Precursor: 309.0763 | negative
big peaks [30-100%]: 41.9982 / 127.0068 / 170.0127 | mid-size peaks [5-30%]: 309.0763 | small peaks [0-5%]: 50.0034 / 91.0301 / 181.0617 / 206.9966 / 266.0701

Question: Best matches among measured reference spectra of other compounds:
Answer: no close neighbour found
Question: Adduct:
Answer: [M-H]-
Question: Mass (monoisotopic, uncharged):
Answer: 310.0833
Question: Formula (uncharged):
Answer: C13H15ClN4O3
Question: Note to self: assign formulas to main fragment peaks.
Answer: 266.0701 C12H13ClN3O2-, 170.0127 C6H5ClN3O-, 127.0068 C5H4ClN2-, 41.9982 CNO-
Question: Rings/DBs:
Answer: 8
Question: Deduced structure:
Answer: CC(C)N1C(=O)CC(NC(=O)Nc2cncc(Cl)c2)C1=O
Question: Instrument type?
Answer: Orbitrap ID-X, MSn scans merged into one pseudo-MS2
Question: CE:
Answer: stepped or merged NCE 15/20/30/40/60
